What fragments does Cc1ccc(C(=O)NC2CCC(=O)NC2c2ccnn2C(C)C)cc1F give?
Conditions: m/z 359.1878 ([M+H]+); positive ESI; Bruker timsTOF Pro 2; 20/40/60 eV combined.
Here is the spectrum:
INTENSE: 109.0451	137.0401 | MODERATE: 83.0294	136.0871	163.0981	164.0819	205.1453	206.1295	249.1042	299.1300	317.1414	359.1883 | FAINT: 81.0450	122.0711	146.0713	324.1520
CCS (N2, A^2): 190.5
